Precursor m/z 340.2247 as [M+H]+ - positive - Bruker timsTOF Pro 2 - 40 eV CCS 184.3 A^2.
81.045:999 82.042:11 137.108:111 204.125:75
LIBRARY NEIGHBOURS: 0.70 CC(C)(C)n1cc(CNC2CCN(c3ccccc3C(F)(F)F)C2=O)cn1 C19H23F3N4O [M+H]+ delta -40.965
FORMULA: C18H25N7
SMILES: CC(C)(C)n1cc(CN2CCC(Nc3ccc4nccn4n3)C2)cn1
NAME: 1-[(1-tert-butyl-1H-pyrazol-4-yl)methyl]-N-{imidazo[1,2-b]pyridazin-6-yl}pyrrolidin-3-amine
